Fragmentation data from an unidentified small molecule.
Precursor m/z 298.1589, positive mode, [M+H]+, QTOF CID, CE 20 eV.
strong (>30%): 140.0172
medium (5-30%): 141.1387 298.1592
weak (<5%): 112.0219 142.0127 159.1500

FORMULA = C14H23N3O2S
SMILES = CCC(O)CN1CCN(C(=O)CCc2nccs2)CC1
